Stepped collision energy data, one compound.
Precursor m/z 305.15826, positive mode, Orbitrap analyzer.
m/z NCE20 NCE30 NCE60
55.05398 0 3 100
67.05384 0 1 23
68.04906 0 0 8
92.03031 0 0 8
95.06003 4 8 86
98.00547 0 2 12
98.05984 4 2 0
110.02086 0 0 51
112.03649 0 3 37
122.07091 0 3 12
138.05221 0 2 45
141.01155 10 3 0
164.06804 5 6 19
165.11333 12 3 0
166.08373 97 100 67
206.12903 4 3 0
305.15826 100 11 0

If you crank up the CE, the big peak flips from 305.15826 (C13H20F3N4O+) to 55.05398 (C4H7+).
{"adduct": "[M+H]+", "fragments": "166.08373 C7H11F3N+; 165.11333 C8H13N4+; 164.06804 C7H9F3N+; 138.05221 C5H7F3N+; 122.07091 C6H8N3+; 112.03649 C3H5F3N+; 110.02086 C3H3F3N+; 95.06003 C5H7N2+", "formula": "C13H19F3N4O", "smiles": "CC(C(=O)NC1CCN(CC(F)(F)F)CC1)n1cccn1"}
